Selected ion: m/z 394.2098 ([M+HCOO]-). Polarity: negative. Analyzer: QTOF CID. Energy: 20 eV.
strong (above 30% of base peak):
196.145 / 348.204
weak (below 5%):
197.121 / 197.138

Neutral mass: 349.2114. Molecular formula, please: C17H27N5O3. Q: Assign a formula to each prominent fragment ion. 348.204 C17H26N5O3-; 196.145 C10H18N3O-.
